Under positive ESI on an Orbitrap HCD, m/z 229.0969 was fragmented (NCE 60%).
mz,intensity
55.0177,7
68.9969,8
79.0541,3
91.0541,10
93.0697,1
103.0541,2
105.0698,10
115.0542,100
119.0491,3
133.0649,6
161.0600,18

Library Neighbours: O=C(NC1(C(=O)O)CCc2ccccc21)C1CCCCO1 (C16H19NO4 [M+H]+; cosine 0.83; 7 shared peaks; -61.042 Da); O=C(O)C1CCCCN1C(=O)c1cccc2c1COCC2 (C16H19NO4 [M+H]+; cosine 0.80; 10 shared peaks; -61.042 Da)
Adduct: [M+H]+
Formula: C13H12N2O2
Fragments: 161.0600 C10H9O2+, 115.0542 C9H7+, 105.0698 C8H9+, 91.0541 C7H7+, 68.9969 C3HO2+
Class: Phenylpropanoids and polyketides > Cinnamic acids and derivatives > Cinnamic acids
Name: ozagrel
Smiles: C(=CC(=O)O)c1ccc(Cn2ccnc2)cc1
